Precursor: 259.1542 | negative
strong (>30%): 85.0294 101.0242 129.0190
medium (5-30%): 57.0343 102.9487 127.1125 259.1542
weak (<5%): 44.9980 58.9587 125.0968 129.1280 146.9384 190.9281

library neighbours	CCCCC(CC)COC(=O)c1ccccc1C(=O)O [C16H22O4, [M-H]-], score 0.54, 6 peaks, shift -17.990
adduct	[M-H]-
neutral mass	260.1624
formula	C13H24O5
groups	carboxylic acid; ester; alcohol; long alkyl chain
smiles	CCCCCCCCOC(=O)C(O)CCC(=O)O
instrument	Orbitrap ID-X, MSn scans merged into one pseudo-MS2
collision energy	stepped or merged NCE 15/20/40/60
